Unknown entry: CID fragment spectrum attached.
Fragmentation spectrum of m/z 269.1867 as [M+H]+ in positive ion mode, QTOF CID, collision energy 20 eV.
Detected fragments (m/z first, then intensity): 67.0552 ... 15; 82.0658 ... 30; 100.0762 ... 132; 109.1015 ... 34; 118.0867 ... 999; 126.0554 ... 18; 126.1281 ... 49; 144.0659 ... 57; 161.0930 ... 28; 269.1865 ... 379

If [M+H]+ is correct, the neutral compound is 269.1867 - 1.0073 = 268.1794 Da.
How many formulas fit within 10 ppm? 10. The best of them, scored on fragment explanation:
C11H25FN2O4 -1.5 ppm, 73%
C14H24N2O3 +2.7 ppm, 99%
C8H25N6O2P +6.6 ppm, 87%
C7H21FN8O2 +8.5 ppm, 83%
m/z 161.0930 is explained by C14H24N2O3 as C6H13N2O3+; no subformula of C8H25N6O2P matches it.
Chosen: C14H24N2O3. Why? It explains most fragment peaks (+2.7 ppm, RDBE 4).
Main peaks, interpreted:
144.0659 C6H10NO3+, loss of C8H15N
126.1281 C8H16N+, loss of C6H9NO3
118.0867 C5H12NO2+, loss of C9H13NO
109.1015 C8H13+, loss of C6H12N2O3
100.0762 C5H10NO+, loss of C9H15NO2
Which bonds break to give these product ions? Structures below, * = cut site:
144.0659 *C(=O)N1CC(O)CC1CO
126.1281 *NC(C1CCC1)C1CC1
118.0867 *N1CC(O)CC1CO
109.1015 *C(C1CCC1)C1CC1
Output: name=(2S,4S)-N-[cyclobutyl(cyclopropyl)methyl]-4-hydroxy-2-(hydroxymethyl)pyrrolidine-1-carboxamide; formula=C14H24N2O3; smiles=O=C(NC(C1CCC1)C1CC1)N1CC(O)CC1CO
